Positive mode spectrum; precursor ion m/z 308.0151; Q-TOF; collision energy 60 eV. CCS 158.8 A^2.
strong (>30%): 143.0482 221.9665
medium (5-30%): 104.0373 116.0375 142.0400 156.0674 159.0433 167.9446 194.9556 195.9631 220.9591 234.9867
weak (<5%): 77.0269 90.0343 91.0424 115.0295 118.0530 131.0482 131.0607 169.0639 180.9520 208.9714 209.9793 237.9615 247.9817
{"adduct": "[M+H]+", "precursor_ion": "C11H11BrN5O+", "fragments": "195.9631 C7H5BrN2+, 194.9556 C7H4BrN2+", "formula": "C11H10BrN5O", "rdbe": "9", "groups": "benzene ring; imidazole; aryl bromide", "smiles": "CCn1c(-c2nonc2N)nc2cc(Br)ccc21"}
